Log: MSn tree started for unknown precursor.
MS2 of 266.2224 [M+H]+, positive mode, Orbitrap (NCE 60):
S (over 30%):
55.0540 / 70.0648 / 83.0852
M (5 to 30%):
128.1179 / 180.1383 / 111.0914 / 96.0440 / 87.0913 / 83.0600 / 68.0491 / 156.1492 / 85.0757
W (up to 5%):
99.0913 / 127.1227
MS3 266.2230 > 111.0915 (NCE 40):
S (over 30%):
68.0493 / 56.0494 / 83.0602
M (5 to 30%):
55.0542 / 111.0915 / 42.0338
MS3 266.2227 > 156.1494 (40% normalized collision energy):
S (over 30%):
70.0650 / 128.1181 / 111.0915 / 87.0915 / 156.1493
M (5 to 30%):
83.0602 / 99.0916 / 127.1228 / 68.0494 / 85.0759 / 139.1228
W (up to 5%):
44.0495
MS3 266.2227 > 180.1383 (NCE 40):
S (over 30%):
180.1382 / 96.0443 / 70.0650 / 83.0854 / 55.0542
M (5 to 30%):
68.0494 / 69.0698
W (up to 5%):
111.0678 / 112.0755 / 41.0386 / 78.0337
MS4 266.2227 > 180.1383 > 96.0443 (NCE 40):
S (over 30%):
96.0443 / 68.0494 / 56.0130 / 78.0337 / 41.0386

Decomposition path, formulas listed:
C15H28N3O+ -(C9H17NO)-> C6H11N2+
C15H28N3O+ -(C7H10O)-> C8H18N3+
C15H28N3O+ -(C4H10N2)-> C11H18NO+ -(C6H12)-> C5H6NO+
1. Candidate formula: C15H27N3O
2. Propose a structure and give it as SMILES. O=C(CC1CCCC1)N1CCC(N2CCNCC2)C1
